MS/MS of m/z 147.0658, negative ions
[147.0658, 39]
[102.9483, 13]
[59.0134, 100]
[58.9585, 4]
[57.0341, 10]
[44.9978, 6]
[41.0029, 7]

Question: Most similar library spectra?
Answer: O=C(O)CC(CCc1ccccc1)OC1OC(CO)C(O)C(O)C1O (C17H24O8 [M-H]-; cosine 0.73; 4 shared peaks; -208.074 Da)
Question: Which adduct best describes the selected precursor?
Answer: [M-H]-
Question: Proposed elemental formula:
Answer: C6H12O4
Question: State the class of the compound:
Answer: Fatty Acyls / Fatty acids and conjugates
Question: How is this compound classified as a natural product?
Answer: Fatty acids / Fatty Acids and Conjugates
Question: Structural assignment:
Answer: C(C(=O)O)C(C)(O)CCO
Question: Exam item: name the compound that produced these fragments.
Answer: mevalonic acid
Question: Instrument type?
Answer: Orbitrap ID-X
Question: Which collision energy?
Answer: NCE 15/20/60 merged
